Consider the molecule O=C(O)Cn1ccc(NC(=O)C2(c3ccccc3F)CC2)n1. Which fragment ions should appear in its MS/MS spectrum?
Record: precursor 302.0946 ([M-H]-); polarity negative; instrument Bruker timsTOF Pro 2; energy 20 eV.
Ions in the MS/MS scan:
158.0609   100 C10H8NO-
178.0677   30 C10H9FNO-
238.0983   13 C14H12N3O-
258.1052   4 C14H13FN3O-
302.0954   29 C15H13FN3O3-
